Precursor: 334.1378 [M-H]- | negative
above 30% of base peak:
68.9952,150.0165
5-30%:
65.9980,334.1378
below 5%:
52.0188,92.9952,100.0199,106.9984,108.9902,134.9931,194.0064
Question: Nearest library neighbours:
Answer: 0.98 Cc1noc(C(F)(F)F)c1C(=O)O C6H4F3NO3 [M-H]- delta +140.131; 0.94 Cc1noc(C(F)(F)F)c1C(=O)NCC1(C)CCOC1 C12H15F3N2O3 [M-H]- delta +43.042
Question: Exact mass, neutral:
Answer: 335.1457
Question: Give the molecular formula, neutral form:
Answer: C14H20F3N3O3
Question: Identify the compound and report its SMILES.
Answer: Cc1noc(C(F)(F)F)c1C(=O)NCC(C)(C)N1CCOCC1
Question: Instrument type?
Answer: Orbitrap ID-X
Question: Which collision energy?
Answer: stepped or merged NCE 20/30/60
